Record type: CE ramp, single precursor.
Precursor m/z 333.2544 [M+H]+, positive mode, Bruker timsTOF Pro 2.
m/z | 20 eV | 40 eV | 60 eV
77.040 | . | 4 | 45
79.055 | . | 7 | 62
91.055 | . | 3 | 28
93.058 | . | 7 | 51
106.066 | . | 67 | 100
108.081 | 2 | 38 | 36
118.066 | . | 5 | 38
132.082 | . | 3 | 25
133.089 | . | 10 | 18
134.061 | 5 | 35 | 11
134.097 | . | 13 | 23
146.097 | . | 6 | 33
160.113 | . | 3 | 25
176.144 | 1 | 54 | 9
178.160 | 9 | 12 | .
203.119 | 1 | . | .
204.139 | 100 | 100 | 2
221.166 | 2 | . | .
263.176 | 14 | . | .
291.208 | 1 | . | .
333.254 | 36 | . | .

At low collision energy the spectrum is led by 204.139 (C13H18NO+); at high energy, 106.066 (C7H8N+) takes over.
1. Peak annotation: 263.176 C15H23N2O2+, 204.139 C13H18NO+, 178.160 C12H20N+, 176.144 C12H18N+, 160.113 C11H14N+, 146.097 C10H12N+, 134.097 C9H12N+, 134.061 C8H8NO+
2. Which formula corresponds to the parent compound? C20H32N2O2
3. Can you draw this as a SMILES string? Cc1c(NC(C)C(C)C)cccc1C(=O)NC1CC(OC(C)C)C1
